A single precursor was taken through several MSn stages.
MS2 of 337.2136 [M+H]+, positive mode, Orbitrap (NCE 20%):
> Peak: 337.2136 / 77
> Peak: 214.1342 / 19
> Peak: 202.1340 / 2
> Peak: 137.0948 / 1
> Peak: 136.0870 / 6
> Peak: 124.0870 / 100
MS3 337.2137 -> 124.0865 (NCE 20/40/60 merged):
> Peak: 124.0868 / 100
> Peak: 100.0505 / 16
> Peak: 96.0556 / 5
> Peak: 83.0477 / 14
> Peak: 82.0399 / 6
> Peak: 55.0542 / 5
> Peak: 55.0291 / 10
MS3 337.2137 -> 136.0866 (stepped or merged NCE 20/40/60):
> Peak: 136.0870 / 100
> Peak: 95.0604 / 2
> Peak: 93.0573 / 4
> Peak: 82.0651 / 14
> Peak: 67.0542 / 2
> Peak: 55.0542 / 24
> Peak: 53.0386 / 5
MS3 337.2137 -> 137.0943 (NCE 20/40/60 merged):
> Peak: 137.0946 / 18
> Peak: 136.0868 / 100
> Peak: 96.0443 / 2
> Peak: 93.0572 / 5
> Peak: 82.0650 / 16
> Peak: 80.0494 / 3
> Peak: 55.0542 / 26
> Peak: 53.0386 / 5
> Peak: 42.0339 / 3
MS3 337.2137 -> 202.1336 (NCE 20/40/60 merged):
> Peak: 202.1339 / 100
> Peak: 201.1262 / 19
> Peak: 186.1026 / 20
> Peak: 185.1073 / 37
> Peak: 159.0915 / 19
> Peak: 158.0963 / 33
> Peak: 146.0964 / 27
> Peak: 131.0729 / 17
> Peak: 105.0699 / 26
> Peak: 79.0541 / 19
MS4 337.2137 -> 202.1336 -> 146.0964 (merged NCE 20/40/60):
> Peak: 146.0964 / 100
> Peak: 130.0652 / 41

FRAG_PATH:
C19H25N6+ -(C13H15N3)-> C6H10N3+
C19H25N6+ -(C12H15N3)-> C7H10N3+
C19H25N6+ -(C12H14N3)-> C7H11N3+
C19H25N6+ -(C7H9N3)-> C12H16N3+ -(C2H4N2)-> C10H12N+
Q: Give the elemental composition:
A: C19H24N6
Q: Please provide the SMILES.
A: Cc1ccc(C)c(-n2ncc(NCc3nnc4n3CCCC4)c2C)c1
